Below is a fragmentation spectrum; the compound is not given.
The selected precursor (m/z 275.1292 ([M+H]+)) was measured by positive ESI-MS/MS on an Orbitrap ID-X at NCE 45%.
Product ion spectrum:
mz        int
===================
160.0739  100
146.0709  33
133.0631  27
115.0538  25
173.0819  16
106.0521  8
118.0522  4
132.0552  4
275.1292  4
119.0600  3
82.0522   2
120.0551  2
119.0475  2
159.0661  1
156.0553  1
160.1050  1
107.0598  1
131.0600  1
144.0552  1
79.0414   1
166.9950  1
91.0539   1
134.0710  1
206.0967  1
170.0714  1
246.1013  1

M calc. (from [M+H]+): 275.1292 - 1.0073 = 274.1219 Da
Exam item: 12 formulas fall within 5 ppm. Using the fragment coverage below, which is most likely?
C17H14N4 +0.3 ppm, 99%
C9H15F5N4 +0.9 ppm, 45%
C7H12F2N10 +1.7 ppm, 92%
C14H15FN4O -3.9 ppm, 99%
Rather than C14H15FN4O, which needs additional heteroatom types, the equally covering C17H14N4 is selected (+0.3 ppm, RDBE 13).
Main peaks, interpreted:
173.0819 C9H9N4+, loss of C8H6
160.0739 C8H8N4+, loss of C9H7
146.0709 C8H8N3+, loss of C9H7N
115.0538 C9H7+, loss of C8H8N4
Annotation: C(#Cc1ccccc1)CNc1ccc(-n2cncn2)cc1, C17H14N4
